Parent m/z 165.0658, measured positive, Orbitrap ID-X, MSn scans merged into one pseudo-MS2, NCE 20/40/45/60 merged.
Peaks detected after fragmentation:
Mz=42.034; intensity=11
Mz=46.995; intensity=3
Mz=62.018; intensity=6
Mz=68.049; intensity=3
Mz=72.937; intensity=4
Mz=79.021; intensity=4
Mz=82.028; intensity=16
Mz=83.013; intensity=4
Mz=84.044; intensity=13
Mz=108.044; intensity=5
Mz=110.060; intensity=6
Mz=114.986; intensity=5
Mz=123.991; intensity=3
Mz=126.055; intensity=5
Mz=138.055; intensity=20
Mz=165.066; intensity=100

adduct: [M+H]+
candidate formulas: C8H8N2O2 (-0.3 ppm)
formula: C8H8N2O2
precursor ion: C8H9N2O2+
np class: Alkaloids > Nicotinic acid alkaloids > Pyridine alkaloids
smiles: COc1ccn(C)c(=O)c1C#N
name: Ricinine
main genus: Ricinus
